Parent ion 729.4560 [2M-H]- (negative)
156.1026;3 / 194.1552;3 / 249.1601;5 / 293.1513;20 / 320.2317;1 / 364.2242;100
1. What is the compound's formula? C19H31N3O4
2. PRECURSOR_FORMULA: C38H61N6O8-
3. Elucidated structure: O=C(O)CCC1CCCN(C(=O)C2CCCN(C(=O)N3CCCC3)C2)C1
4. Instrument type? Bruker timsTOF Pro 2
5. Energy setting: 60 eV
6. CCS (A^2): 263.3
